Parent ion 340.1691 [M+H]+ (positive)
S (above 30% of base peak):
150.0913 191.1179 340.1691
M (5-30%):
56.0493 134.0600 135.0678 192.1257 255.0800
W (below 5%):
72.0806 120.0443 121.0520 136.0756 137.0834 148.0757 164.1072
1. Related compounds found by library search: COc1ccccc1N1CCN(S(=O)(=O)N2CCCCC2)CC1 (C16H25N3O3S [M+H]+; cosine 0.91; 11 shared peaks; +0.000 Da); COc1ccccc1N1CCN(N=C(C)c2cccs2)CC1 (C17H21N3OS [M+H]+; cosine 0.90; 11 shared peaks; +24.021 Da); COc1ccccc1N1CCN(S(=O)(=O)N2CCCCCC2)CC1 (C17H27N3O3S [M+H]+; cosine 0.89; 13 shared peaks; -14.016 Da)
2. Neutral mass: 339.1617
3. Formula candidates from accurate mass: C16H25N3O3S (+0.5 ppm), C9H25N9OS2 (-1.5 ppm), C10H26N7O2PS (+3.5 ppm), C21H22FNO2 (-4.8 ppm); 21 CHNOPSFCl formulas within 5 ppm
4. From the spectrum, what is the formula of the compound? C16H25N3O3S
5. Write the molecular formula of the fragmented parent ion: C16H26N3O3S+
6. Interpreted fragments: 192.1257 C11H16N2O+; 191.1179 C11H15N2O+; 150.0913 C9H12NO+
7. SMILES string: C1(C)CCN(S(=O)(=O)N2CCN(c3ccccc3OC)CC2)C1
8. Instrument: Orbitrap ID-X
9. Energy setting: stepped or merged NCE 20/30/60
